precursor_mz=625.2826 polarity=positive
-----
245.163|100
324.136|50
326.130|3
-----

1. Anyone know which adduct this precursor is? [2M+Na]+
2. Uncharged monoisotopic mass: 301.1460
3. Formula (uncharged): C13H23N3O3S
4. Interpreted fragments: 245.163 C13H22N2NaO+
5. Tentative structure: NS(=O)(=O)N1CCC(C(=O)NC(C2CC2)C2CC2)CC1
6. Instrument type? Bruker timsTOF Pro 2
7. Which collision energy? 60 eV
8. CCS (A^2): 240.6
